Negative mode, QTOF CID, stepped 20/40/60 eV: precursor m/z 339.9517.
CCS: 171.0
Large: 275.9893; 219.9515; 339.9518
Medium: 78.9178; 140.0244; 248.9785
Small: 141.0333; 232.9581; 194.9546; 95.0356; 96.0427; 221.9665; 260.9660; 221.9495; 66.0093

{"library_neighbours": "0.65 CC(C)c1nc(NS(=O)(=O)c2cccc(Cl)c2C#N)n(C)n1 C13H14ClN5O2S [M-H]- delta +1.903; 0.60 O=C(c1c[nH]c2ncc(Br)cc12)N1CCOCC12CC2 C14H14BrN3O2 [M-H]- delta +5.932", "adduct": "[M-H]-", "formula": "C10H8BrN5O2S", "precursor_ion": "C10H7BrN5O2S-", "fragments": "78.9178 Br-", "diagnostic_ions": "78.9178 = bromide", "groups": "nitrile; sulfonamide; benzene ring; aryl bromide", "smiles": "Cn1ncnc1NS(=O)(=O)c1cccc(Br)c1C#N"}
